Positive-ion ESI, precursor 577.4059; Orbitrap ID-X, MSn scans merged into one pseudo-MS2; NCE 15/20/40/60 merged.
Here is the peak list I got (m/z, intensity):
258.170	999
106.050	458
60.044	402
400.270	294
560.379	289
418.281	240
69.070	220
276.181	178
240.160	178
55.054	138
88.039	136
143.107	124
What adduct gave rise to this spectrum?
[M+NH4]+
Which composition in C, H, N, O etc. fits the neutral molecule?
C29H53NO9
Major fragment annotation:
560.379 C29H54NO9+, 418.281 C21H40NO7+, 400.270 C21H38NO6+, 276.181 C13H26NO5+, 258.170 C13H24NO4+, 106.050 C3H8NO3+, 69.070 C5H9+, 60.044 C2H6NO+
What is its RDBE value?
4
Write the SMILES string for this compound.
CC(C)CCCCC(CC(=O)NC(CO)C(=O)O)OC(=O)CC(CCC(C)C)OC(=O)CC(O)CCC(C)C
